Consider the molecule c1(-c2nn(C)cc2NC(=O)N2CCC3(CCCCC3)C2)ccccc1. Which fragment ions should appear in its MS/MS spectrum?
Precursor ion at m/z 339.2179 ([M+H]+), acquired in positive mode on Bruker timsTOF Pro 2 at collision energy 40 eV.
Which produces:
+++ 30-100%: 200.083 [C11H10N3O+]. ++ 5-30%: 182.072 [C11H8N3+], 140.144 [C9H18N+]. + 0-5%: 166.123 [C10H16NO+], 159.056.
